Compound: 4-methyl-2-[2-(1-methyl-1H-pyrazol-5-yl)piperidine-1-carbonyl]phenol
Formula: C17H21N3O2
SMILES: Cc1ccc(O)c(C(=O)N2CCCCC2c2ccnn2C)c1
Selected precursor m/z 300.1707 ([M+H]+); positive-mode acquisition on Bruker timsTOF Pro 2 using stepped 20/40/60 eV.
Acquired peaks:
77.0395   10 C6H5+
79.0552   4 C6H7+
83.0612   71 C4H7N2+
84.0816   100 C5H10N+
95.0610   6 C5H7N2+
107.0500   11 C7H7O+
135.0447   55 C8H7O2+
149.1081   18 C9H13N2+
166.1345   100 C9H16N3+
218.1181   7 C13H16NO2+
300.1716   81 C17H22N3O2+
CCS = 174.7
